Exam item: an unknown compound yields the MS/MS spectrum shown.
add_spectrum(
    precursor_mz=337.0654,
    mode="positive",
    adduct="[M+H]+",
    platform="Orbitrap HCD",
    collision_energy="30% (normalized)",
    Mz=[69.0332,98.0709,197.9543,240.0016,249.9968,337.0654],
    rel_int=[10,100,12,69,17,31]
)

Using [M+H]+, the arithmetic 337.0654 - 1.0073 gives 336.0581 Da for M.
Elemental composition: C14H17BrN4O, -1.3 ppm, RDBE 8.
How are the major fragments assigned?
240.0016 C10H11BrNO+, loss of C4H7N3
197.9543 C7H5BrNO+, loss of C7H13N3
98.0709 C4H8N3+, loss of C10H10BrNO
69.0332 C4H5O+, loss of C10H13BrN4
Give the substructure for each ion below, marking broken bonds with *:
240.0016 *CC(C)C(=O)Nc1ccc(Br)cc1
197.9543 *C(=O)Nc1ccc(Br)cc1
98.0709 *n1nc(C)nc1C
69.0332 *CC(C)C(*)=O
Record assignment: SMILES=n1c(C)nn(CC(C)C(=O)Nc2ccc(Br)cc2)c1C; formula=C14H17BrN4O
